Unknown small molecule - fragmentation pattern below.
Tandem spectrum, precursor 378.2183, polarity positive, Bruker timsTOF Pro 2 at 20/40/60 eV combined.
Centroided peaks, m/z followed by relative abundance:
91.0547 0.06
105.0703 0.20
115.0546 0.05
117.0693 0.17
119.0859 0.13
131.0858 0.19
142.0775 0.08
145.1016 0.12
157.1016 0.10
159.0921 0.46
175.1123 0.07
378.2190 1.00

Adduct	[M+H]+
Formula	C23H27N3O2
Rdbe	12
Groups	amide; benzene ring; imidazole
Smiles	Cc1ccc2c(c1)nc(CNC(=O)C1(c3ccccc3C)CCOCC1)n2C
